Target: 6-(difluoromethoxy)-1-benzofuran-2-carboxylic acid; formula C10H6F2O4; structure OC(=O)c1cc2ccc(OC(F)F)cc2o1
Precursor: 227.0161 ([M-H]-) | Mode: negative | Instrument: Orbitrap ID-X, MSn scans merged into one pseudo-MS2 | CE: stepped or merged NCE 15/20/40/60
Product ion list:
183.0259 = 1.00
163.0199 = 0.30
143.0138 = 0.09
135.0250 = 0.14
133.0293 = 0.71
132.0215 = 0.14
115.0187 = 0.61
89.0032 = 0.05
77.0395 = 0.07
65.0031 = 0.63
